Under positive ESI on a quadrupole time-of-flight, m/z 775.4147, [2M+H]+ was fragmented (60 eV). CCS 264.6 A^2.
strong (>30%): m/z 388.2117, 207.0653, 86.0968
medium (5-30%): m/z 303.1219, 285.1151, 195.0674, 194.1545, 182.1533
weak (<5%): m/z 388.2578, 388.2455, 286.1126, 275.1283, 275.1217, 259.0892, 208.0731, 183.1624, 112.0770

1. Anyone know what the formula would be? C22H29NO5
2. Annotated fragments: 388.2117 C22H30NO5+; 207.0653 C11H11O4+; 194.1545 C12H20NO+; 182.1533 C11H20NO+; 86.0968 C5H12N+
3. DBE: 9
4. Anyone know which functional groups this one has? lactone, amide, phenol, methoxy, benzene ring, piperidine
5. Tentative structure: COc1c(C)c2c(c(O)c1CC=C(C)CCC(=O)N1CCCCC1)C(=O)OC2
